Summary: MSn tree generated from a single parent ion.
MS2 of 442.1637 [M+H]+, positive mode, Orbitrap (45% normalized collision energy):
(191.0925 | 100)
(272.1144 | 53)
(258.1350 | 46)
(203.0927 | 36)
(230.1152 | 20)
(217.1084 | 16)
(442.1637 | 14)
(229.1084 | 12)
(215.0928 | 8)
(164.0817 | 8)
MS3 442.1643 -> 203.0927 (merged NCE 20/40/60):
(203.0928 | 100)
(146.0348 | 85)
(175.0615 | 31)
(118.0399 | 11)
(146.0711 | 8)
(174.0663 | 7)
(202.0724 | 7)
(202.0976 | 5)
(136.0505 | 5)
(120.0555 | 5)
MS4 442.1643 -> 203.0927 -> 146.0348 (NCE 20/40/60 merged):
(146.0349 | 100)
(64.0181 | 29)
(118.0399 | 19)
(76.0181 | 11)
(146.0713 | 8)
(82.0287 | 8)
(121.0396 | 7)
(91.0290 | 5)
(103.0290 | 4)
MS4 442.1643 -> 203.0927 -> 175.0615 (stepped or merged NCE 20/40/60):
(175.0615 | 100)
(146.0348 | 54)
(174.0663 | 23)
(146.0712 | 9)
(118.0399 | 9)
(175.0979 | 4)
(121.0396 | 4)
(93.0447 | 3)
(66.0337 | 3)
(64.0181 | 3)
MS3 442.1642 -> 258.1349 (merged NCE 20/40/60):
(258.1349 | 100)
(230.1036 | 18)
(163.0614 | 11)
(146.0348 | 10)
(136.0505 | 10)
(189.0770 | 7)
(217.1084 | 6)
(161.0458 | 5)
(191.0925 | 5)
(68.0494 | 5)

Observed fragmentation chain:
C22H25ClN5O3+ -(C12H14ClNO2)-> C10H11N4O+ -(C3H7N)-> C7H4N3O+
C22H25ClN5O3+ -(C12H14ClNO2)-> C10H11N4O+ -(C2H4)-> C8H7N4O+
C22H25ClN5O3+ -(C9H9ClO2)-> C13H16N5O+
FORMULA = C22H24ClN5O3
SMILES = CCn1c(=O)c(N2CCN(C(=O)COc3ccc(Cl)cc3C)CC2)nc2ccncc21
NAME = 2-{4-[2-(4-CHLORO-2-METHYLPHENOXY)ACETYL]PIPERAZIN-1-YL}-4-ETHYL-3H,4H-PYRIDO[3,4-B]PYRAZIN-3-ONE
